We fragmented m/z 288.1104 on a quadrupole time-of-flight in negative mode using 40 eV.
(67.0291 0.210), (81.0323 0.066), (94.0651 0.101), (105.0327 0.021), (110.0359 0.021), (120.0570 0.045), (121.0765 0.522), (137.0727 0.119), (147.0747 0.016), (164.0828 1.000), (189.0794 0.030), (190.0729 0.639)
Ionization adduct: [M-H]-
Which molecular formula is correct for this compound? C13H15N5O3
What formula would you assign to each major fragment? 190.0729 C8H8N5O-; 164.0828 C8H10N3O-; 137.0727 C7H9N2O-; 121.0765 C7H9N2-; 120.0570 C6H6N3-; 67.0291 C3H3N2-
Which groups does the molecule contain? carboxylic acid; amide; pyrazole
Write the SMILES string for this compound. O=C(O)Cn1ccc(NC(=O)c2cnn(CC3CC3)c2)n1
Library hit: 2-{3-[1-(cyclopropylmethyl)-1H-pyrazole-4-amido]-1H-pyrazol-1-yl}acetic acid
